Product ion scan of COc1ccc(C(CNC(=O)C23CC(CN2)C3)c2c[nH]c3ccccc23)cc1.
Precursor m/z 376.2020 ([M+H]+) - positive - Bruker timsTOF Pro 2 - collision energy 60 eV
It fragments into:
77.039 / 11 = C6H5+; 81.034 / 11 = C5H5O+; 82.065 / 19 = C5H8N+; 91.054 / 14 = C7H7+; 110.060 / 14 = C6H8NO+; 118.065 / 10 = C8H8N+; 121.065 / 100 = C8H9O+; 133.065 / 17 = C9H9O+; 134.061 / 8 = C8H8NO+; 135.067 / 6 = C8H9NO+; 150.091 / 8 = C9H12NO+; 218.097 / 7 = C16H12N+
